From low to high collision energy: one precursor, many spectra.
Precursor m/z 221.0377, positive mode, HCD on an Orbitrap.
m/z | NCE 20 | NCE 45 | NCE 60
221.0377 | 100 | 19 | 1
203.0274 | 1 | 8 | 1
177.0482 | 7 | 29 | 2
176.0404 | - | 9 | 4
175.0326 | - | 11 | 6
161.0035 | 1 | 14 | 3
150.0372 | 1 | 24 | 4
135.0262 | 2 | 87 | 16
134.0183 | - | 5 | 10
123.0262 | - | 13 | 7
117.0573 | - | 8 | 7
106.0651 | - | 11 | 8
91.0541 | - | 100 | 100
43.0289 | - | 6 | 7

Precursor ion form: [M+H]+. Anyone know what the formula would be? C10H8N2O2S. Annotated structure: Nc1nc(-c2ccc(C(=O)O)cc2)cs1.
